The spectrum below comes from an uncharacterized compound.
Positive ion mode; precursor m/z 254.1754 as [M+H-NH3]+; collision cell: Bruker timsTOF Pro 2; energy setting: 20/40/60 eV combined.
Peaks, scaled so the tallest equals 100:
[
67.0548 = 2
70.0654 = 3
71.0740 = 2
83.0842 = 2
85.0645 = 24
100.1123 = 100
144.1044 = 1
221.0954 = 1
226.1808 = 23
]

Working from [M+H-NH3]+: M = 254.1754 + 16.0193 = 270.1947 Da.
10 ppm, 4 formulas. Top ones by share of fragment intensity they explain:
C14H26N2O3 +1.2 ppm, 99%
C7H23FN8O2 +6.9 ppm, 98%
C12H23FN6 -8.0 ppm, 85%
Consensus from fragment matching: C14H26N2O3 (+1.2 ppm error, RDBE 3).
Observed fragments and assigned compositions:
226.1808 C13H24NO2+, loss of carbon monoxide (CO)
100.1123 C6H14N+, loss of C8H10O3
85.0645 C5H9O+, loss of C9H15NO2
70.0654 C4H8N+, loss of C10H16O3
Rough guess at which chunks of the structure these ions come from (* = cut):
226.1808 *C(CC)(NC(=O)CC1CCCCO1)C(C)C
100.1123 *NC(*)(CC)C(C)C
85.0645 *C1CCCCO1
The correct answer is 2-ethyl-3-methyl-2-[2-(oxan-2-yl)acetamido]butanamide, C14H26N2O3, SMILES CCC(NC(=O)CC1CCCCO1)(C(N)=O)C(C)C.
